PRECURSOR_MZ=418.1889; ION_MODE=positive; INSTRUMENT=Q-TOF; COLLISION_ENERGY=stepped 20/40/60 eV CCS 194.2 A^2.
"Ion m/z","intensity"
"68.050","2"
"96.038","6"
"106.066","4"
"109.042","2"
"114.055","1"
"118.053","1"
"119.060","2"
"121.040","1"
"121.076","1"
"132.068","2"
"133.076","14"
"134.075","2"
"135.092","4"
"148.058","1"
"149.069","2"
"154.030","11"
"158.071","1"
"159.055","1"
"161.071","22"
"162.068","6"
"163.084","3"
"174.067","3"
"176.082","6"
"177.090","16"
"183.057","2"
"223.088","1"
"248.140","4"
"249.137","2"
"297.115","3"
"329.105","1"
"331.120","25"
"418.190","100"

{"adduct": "[M+H]+", "neutral_mass": "417.1812", "candidate_formulas": "C20H24FN5O4 (+0.9 ppm), C17H37Cl2N3S2 (+2.5 ppm), C19H27F3N3O2P (+5.6 ppm), C13H33ClN7O2PS (-6.3 ppm), C13H29FN5O7P (+6.6 ppm); 116 CHNOPSFCl formulas within 10 ppm", "formula": "C20H24FN5O4", "precursor_ion": "C20H25FN5O4+", "smiles": "O=C(c1c[nH]nc1C1CCCN(Cc2c(F)cccc2[N+](=O)[O-])C1)N1CCOCC1"}
